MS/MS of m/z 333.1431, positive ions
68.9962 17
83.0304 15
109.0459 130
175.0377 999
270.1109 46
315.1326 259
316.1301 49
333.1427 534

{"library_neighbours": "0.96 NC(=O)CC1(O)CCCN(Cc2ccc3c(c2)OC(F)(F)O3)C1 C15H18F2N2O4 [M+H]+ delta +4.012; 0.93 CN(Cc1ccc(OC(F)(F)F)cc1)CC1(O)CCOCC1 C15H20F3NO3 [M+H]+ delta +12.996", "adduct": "[M+H]+", "neutral_mass": "332.1348", "formula": "C15H19F3N2O3", "fragments": "315.1326 C15H18F3N2O2+; 270.1109 C14H15F3NO+; 175.0377 C8H6F3O+", "smiles": "NC(=O)CC1(O)CCCN(Cc2ccc(OC(F)(F)F)cc2)C1", "instrument": "Bruker timsTOF Pro 2", "collision_energy": "stepped 20/40/60 eV", "ccs": "173.8"}
